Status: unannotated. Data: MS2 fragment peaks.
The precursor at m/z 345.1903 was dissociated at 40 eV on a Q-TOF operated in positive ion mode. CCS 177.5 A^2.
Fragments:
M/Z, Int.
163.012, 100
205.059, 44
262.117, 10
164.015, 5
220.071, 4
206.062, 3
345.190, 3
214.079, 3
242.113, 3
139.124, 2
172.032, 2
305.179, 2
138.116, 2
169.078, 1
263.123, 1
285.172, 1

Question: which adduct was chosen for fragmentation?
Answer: [M+H]+
Question: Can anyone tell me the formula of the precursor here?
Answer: C16H24F3N4O+
Question: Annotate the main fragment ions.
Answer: 262.117 C11H15F3N3O+, 220.071 C8H9F3N3O+, 214.079 C9H10F2N3O+, 205.059 C8H8F3N2O+, 163.012 C5H2F3N2O+
Question: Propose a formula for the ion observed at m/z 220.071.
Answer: C8H9F3N3O+
Question: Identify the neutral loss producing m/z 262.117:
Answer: C5H9N
Question: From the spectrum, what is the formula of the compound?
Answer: C16H23F3N4O
Question: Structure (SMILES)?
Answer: C1CC2CN(C(=O)c3cnn(C(C)C)c3C(F)(F)F)CCCN2C1
